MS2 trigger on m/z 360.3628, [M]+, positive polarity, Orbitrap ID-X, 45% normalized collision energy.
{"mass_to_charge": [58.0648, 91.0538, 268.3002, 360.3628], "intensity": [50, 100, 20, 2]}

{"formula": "C25H46N+", "fragments": "268.3002 C18H38N+, 91.0538 C7H7+, 58.0648 C3H8N+", "neutral_losses": "C7H8 (toluene) to 268.3002", "diagnostic_ions": "91.0538 = benzyl/tropylium; 58.0648 = dimethyliminium", "name": "Cetalkonium", "smiles": "CCCCCCCCCCCCCCCC[N+](C)(C)Cc1ccccc1"}
